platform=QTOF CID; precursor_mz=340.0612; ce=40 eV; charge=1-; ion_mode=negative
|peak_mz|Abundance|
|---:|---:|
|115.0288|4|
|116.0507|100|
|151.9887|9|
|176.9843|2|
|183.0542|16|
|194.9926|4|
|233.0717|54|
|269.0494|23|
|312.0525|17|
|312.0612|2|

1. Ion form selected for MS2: [M-H]-
2. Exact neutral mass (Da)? 341.0680
3. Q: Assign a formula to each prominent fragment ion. 151.9887 C7H3ClNO-; 115.0288 C7H3N2-
4. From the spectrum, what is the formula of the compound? C16H12ClN5O2
5. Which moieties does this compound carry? amide, benzene ring, aryl chloride
6. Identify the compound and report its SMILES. NC(=O)c1cc(NC(=O)c2cccc(-n3ccnn3)c2)ccc1Cl
7. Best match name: 2-chloro-5-[3-(1H-1,2,3-triazol-1-yl)benzamido]benzamide
